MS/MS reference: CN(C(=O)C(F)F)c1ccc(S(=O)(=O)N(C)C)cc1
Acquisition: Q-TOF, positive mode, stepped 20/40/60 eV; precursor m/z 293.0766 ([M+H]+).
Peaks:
> 30 %: m/z 104.050 [C7H6N+] 184.058 [C9H8F2NO+] 248.020 [C9H8F2NO3S+]
5–30 %: m/z 77.039 [C6H5+] 78.046 [C6H6+] 92.031 [C3H4F2N+] 105.057 [C7H7N+] 169.034 200.053 250.016 293.078 [C11H15F2N2O3S+]
≤ 5 %: m/z 122.061
